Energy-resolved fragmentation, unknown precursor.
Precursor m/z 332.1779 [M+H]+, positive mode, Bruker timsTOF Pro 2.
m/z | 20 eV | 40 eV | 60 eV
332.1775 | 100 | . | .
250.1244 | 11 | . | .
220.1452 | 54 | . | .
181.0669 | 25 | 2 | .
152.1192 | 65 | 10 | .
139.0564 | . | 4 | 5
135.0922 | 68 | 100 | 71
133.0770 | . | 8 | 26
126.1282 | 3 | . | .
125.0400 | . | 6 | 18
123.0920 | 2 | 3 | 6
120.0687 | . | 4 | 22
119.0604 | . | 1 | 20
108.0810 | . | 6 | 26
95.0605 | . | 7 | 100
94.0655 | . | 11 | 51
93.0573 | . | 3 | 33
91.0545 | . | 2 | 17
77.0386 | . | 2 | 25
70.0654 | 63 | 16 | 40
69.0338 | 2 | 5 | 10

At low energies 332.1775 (C18H23FN3O2+) dominates the spectrum; 95.0605 (C5H7N2+) does so at high energies.
1. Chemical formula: C18H22FN3O2
2. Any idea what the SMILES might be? Cn1cc(C2CCCN2C(=O)CCCOc2ccccc2F)cn1
